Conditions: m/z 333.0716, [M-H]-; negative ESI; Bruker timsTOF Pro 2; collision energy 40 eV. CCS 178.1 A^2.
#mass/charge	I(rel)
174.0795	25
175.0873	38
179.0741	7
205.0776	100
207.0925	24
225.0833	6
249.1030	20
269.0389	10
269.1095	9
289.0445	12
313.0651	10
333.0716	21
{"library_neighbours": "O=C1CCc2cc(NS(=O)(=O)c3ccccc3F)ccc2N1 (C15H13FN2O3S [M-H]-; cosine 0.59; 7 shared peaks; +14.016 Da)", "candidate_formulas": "C16H15FN2O3S (+0.4 ppm), C10H16FN6O2PS (+3.5 ppm), C16H18N2O2S2 (-6.3 ppm); 97 CHNOPSFCl formulas within 10 ppm", "formula": "C16H15FN2O3S", "fragments": "313.0651 C16H13N2O3S-, 289.0445 C14H10FN2O2S-, 269.0389 C14H9N2O2S-, 175.0873 C10H11N2O-, 174.0795 C10H10N2O-", "smiles": "N1(C(C)=O)Cc2ccc(NS(=O)(=O)c3ccccc3F)cc2C1", "name": "N-(2-acetyl-2,3-dihydro-1H-isoindol-5-yl)-2-fluorobenzene-1-sulfonamide"}
